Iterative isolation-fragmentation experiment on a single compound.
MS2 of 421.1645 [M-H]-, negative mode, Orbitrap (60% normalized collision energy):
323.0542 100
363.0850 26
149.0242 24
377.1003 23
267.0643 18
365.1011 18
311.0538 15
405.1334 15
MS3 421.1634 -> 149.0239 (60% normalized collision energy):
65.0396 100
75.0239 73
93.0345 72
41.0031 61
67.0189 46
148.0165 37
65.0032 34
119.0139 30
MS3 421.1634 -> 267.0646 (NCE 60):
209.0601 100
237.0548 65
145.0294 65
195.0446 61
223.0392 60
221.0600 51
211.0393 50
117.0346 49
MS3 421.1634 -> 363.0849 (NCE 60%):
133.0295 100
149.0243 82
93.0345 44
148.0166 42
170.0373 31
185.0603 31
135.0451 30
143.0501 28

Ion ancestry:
C25H25O6- -(C9H14O2)-> C16H11O4-
C25H25O6- -(C4H10)-> C21H15O6-
{"formula": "C25H26O6", "np_class": "Shikimates and Phenylpropanoids; Isoflavonoids", "smiles": "CC(C)=CCc1c(O)c(CC=C(C)C)c2occ(-c3ccc(O)c(O)c3)c(=O)c2c1O", "name": "6,8-Diprenylorobol"}
